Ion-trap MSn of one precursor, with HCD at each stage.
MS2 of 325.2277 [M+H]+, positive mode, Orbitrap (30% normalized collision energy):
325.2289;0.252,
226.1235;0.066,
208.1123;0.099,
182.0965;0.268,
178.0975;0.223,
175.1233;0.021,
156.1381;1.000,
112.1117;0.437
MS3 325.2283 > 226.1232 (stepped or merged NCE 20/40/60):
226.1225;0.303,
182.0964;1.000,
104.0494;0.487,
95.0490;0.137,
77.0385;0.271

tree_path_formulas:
C21H29N2O+ -(C6H13N)-> C15H16NO+
1. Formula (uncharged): C21H28N2O
2. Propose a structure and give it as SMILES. OC(CN1CCCCCC1)CN(c1ccccc1)c1ccccc1
